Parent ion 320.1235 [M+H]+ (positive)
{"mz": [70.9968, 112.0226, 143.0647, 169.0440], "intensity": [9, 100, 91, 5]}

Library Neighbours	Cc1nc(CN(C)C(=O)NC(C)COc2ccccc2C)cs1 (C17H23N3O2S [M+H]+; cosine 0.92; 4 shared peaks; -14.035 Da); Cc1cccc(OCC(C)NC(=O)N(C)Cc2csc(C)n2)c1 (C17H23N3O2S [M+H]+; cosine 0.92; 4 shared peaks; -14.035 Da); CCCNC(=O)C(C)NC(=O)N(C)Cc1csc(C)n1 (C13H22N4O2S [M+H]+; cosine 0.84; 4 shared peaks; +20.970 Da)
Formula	C16H18FN3OS
Smiles	Cc1nc(CN(C)C(=O)NC2CC2c2cccc(F)c2)cs1
Instrument	Bruker timsTOF Pro 2
Collision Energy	20/40/60 eV combined
Ccs	177.7
